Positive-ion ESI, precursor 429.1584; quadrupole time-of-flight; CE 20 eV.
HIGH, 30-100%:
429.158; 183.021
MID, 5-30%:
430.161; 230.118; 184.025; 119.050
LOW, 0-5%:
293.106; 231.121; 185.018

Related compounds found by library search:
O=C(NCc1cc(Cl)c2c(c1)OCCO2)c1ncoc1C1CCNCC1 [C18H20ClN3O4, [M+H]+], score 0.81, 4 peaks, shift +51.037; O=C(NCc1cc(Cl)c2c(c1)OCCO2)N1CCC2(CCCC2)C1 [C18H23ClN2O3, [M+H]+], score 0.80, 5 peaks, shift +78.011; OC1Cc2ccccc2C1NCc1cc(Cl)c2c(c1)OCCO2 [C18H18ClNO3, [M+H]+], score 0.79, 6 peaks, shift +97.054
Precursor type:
[M+H]+
Q: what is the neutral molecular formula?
C23H25ClN2O4
Which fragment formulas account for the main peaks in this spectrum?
230.118 C14H16NO2+, 183.021 C9H8ClO2+, 119.050 C8H7O+
Compound:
N-[(8-chloro-2,3-dihydro-1,4-benzodioxin-6-yl)methyl]-1-(4-methylbenzoyl)piperidine-3-carboxamide
What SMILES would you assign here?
Cc1ccc(C(=O)N2CCCC(C(=O)NCc3cc(Cl)c4c(c3)OCCO4)C2)cc1
